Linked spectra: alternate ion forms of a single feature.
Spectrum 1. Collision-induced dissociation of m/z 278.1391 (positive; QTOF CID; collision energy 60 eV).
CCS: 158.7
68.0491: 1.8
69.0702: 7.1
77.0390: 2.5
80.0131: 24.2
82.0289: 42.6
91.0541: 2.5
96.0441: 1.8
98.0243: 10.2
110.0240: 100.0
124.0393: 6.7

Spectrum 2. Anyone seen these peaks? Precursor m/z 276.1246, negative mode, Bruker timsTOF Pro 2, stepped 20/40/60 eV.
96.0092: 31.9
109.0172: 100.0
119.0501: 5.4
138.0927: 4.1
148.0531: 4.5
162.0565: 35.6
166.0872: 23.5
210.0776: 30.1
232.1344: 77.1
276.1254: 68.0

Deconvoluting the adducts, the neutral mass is 277.1318 from 278.1391 as [M+H]+; 277.1319 from 276.1246 as [M-H]-.
Question: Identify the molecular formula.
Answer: C15H19NO4
Question: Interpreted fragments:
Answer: from the [M-H]- precursor, 232.1344 C14H18NO2-, 210.0776 C10H12NO4-, 162.0565 C9H8NO2-, 109.0172 C5H3NO2-, 96.0092 C4H2NO2-
Question: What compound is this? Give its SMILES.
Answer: CC(C)CC(C(=O)O)N1C(=O)C2C3C=CC(C3)C2C1=O
Question: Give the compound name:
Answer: 2-{3,5-dioxo-4-azatricyclo[5.2.1.0,2,6]dec-8-en-4-yl}-4-methylpentanoic acid
